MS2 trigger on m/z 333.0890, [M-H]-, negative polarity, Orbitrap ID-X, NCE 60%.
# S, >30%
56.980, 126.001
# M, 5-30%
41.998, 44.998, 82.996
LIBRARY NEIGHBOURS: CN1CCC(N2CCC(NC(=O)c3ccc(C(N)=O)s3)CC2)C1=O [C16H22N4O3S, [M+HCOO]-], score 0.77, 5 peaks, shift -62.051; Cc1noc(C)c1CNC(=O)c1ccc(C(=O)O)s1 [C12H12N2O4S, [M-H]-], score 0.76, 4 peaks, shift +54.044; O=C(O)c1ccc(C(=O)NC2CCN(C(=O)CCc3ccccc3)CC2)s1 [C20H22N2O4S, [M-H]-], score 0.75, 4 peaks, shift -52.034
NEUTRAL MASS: 334.0963
CANDIDATE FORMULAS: C14H17F3N2O2S (0.0 ppm), C12H14N8O2S (+0.7 ppm), C13H19ClF4O3 (+1.2 ppm), C18H19ClO4 (-2.7 ppm); 44 CHNOPSFCl formulas within 5 ppm
FORMULA: C14H17F3N2O2S
PRECURSOR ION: C14H16F3N2O2S-
SMILES: NC(=O)c1ccc(C(=O)NCC2CCC(C(F)(F)F)CC2)s1
